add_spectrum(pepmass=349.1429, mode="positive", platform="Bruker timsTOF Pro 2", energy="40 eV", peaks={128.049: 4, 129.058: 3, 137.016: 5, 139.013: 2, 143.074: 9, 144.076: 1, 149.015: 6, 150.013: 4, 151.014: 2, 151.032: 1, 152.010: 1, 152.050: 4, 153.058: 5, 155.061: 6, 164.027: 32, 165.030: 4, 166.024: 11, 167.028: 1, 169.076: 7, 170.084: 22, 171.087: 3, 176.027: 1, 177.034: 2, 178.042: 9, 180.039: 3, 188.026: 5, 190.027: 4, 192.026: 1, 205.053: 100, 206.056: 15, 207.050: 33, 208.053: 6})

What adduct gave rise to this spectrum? [M+H]+. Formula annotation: C17H21ClN4O2. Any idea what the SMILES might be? CC1CN(Cc2cn(C)nc2-c2ccccc2Cl)CC(C(N)=O)O1.
